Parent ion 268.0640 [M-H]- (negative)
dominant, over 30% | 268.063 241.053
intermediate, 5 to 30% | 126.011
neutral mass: 269.0720
candidate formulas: C13H8FN5O (0.0 ppm), C15H12ClN3 (-2.6 ppm), C16H7N5 (+4.2 ppm), C10H9F2N5O2 (-4.3 ppm), C12H12FNO5 (+4.9 ppm); 11 CHNOPSFCl formulas within 5 ppm
formula: C15H12ClN3
smiles: Clc1ccc(Nc2cccc(-c3cn[nH]c3)c2)cc1
name: GKI-1
instrument: Orbitrap ID-X
collision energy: NCE 45
